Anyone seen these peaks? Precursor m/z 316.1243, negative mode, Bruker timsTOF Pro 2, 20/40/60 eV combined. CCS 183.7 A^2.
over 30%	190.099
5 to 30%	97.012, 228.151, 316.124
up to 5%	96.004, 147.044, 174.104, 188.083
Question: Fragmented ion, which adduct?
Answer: [M-H]-
Question: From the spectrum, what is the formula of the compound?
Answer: C15H19N5OS
Question: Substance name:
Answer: N-(5-cyclohexyl-1H-pyrazol-3-yl)-4-cyclopropyl-1,2,3-thiadiazole-5-carboxamide
Question: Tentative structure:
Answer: C1CCCC(c2cc(NC(=O)c3snnc3C3CC3)n[nH]2)C1
